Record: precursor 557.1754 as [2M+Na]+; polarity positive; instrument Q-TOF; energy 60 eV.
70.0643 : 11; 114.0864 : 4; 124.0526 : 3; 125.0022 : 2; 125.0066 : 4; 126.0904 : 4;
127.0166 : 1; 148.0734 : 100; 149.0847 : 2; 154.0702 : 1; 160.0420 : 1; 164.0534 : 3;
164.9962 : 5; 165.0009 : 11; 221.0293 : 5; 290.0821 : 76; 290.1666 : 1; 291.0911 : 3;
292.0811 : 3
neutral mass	267.0929
formula	C13H17NO3S
precursor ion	C26H34N2NaO6S2+
fragments	290.0821 C13H17NNaO3S+; 164.0534 C9H10NS+; 148.0734 C7H11NNaO+; 126.0904 C7H12NO+; 125.0066 C6H5OS+; 124.0526 C7H8O2+; 70.0643 C4H8N+
smiles	Cc1cscc1C(=O)N(CC(C)C(=O)O)C1CC1
